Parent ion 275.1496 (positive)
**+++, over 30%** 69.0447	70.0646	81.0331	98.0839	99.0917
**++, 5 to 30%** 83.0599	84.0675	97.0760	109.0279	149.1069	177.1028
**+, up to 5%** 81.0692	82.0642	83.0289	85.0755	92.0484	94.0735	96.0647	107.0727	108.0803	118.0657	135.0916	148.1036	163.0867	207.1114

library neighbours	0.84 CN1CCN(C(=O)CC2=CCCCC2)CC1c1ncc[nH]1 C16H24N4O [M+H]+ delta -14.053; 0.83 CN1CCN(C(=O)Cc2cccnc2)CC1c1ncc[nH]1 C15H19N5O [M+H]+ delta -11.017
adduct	[M+H]+
formula	C14H18N4O2
smiles	CN1CCN(C(=O)Cc2ccoc2)CC1c1ncc[nH]1
instrument	Bruker timsTOF Pro 2
collision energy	60 eV
ccs	156.9
